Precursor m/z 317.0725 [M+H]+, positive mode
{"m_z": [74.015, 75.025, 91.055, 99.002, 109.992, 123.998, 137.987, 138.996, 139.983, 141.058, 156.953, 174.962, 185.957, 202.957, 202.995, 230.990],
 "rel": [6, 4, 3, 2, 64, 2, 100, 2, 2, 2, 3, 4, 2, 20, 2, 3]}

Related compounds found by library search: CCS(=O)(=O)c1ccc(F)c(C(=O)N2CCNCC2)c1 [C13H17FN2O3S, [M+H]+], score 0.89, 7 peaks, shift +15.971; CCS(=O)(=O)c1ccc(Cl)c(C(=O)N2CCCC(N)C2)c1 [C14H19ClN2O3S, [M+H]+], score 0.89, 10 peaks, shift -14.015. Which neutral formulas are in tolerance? C13H17ClN2O3S (+1.2 ppm), C8H12ClF3N6O2 (-3.2 ppm), C11H14ClFN6S (-6.6 ppm), C12H14FN2O5P (+8.8 ppm); 77 CHNOPSFCl formulas within 10 ppm. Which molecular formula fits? C13H17ClN2O3S. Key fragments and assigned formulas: 202.957 C7H4ClO3S+; 174.962 C6H4ClO2S+; 137.987 C7H3ClO+; 74.015 C6H2+. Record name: (3R)-1-[2-chloro-5-(ethanesulfonyl)benzoyl]pyrrolidin-3-amine. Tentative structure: CCS(=O)(=O)c1ccc(Cl)c(C(=O)N2CCC(N)C2)c1. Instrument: Bruker timsTOF Pro 2. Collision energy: 60 eV. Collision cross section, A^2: 172.3.
